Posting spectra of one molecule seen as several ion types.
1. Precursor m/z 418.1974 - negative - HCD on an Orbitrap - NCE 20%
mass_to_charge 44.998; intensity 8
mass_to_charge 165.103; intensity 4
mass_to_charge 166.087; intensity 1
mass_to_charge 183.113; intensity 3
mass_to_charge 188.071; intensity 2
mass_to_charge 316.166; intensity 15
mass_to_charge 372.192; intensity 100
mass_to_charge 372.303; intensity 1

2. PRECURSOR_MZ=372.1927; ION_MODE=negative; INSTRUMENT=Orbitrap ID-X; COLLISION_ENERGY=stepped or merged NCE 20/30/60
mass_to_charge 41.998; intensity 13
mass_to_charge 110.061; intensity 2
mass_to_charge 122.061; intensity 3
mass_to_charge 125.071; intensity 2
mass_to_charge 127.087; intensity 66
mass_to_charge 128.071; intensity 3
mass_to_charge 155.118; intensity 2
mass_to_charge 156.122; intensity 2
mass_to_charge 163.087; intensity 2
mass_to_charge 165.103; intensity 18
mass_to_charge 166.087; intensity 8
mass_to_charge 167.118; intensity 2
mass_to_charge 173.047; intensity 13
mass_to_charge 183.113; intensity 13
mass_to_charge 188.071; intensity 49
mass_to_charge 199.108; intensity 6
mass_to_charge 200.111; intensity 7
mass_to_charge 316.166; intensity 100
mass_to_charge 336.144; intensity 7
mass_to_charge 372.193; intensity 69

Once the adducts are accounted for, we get 373.1992 from 418.1974 as [M+HCOO]-; 373.2000 from 372.1927 as [M-H]-.
Formula: C20H27N3O4
Fragments: from the [M+HCOO]- precursor, 372.192 C20H26N3O4-; 316.166 C17H22N3O3-; 165.103 C9H13N2O-
Smiles: c1ccc(OC)cc1N1CC(NC(=O)C2CCCCN2C(=O)CC)CC1=O
